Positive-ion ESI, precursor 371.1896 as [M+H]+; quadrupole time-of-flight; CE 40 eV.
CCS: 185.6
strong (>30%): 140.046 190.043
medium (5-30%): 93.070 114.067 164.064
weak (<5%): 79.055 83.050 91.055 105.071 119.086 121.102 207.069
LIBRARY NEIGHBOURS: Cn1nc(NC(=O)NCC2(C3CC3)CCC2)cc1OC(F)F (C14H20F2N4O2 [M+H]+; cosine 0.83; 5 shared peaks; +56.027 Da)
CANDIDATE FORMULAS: C17H24F2N4O3 (+1.8 ppm), C21H32Cl2O (-1.9 ppm), C15H23F5N4O (+8.4 ppm); 63 CHNOPSFCl formulas within 10 ppm
FORMULA: C17H24F2N4O3
RDBE: 7
SMILES: Cn1nc(NC(=O)N2CC3(CCC3)C2C2CCOCC2)cc1OC(F)F
